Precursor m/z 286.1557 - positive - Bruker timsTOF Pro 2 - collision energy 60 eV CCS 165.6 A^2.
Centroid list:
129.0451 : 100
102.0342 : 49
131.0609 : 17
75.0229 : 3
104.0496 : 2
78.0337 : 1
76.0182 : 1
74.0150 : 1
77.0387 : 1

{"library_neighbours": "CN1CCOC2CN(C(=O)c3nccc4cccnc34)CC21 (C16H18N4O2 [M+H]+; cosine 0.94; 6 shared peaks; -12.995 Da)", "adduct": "[M+H]+", "candidate_formulas": "C9H19N9S (0.0 ppm), C16H19N3O2 (+2.4 ppm), C14H24NO3P (-3.4 ppm), C13H23N3O2S (-9.4 ppm); 20 CHNOPSFCl formulas within 10 ppm", "formula": "C16H19N3O2", "fragments": "131.0609 C8H7N2+, 129.0451 C8H5N2+", "smiles": "c1ccc2ccnc(C(=O)N3CCC(OC(C)C)C3)c2n1"}
